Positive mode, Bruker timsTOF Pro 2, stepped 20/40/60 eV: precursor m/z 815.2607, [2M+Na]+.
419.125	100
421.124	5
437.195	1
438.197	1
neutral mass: 396.1353
formula: C21H21ClN4O2
